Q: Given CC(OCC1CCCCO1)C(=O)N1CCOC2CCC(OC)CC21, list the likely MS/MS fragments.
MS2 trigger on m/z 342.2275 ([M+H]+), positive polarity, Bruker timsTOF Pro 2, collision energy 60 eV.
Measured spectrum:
70.066 15 C4H8N+
72.045 9 C3H6NO+
77.039 35 C6H5+
79.055 86 C6H7+
81.071 100 C6H9+
94.066 6 C6H8N+
95.073 8 C6H9N+
98.061 19 C5H8NO+
99.081 16 C6H11O+
109.065 3 C7H9O+
111.080 11 C7H11O+
138.092 16 C8H12NO+
140.108 22 C8H14NO+
166.124 5 C10H16NO+
172.133 4 C9H18NO2+
198.150 6 C11H20NO2+
CCS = 181.7
